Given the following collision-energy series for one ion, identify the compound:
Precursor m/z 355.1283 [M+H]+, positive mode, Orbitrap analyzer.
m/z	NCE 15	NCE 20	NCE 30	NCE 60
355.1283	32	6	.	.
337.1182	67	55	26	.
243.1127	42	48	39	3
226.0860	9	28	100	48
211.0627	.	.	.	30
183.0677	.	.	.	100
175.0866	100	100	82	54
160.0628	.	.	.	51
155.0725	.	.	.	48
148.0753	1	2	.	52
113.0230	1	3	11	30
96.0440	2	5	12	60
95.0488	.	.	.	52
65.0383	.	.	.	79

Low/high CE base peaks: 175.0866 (C10H11N2O+) / 183.0677 (C12H9NO+).
formula: C19H18N2O5
smiles: COc1ccc(C2=NN(C(=O)C3CC3C(=O)O)C(c3ccco3)C2)cc1
